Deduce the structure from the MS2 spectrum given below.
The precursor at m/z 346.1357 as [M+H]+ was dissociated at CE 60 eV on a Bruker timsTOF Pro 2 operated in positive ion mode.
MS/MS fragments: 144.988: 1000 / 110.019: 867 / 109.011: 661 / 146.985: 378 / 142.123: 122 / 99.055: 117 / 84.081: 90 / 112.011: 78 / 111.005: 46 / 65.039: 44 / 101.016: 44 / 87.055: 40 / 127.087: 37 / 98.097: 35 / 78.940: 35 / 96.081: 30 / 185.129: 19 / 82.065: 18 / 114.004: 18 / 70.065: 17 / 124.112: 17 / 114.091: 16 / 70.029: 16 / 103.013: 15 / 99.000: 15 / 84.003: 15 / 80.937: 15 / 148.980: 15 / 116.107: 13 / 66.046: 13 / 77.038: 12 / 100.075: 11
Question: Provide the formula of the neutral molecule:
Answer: C15H24ClN3O2S
Question: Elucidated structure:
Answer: CC1CN(CCNC(=O)NCCc2ccc(Cl)s2)CC(C)O1
